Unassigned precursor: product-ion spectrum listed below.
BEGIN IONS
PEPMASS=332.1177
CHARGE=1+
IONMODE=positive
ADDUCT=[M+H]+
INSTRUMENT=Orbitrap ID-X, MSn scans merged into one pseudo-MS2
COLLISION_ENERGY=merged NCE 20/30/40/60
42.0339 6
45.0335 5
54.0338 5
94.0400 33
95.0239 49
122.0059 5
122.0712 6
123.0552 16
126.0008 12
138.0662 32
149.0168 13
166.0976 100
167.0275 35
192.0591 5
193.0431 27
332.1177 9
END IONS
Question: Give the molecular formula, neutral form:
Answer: C15H17N5O2S
Question: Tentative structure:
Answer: CCn1nccc1C(=O)NCCn1c(C)nc2sccc2c1=O
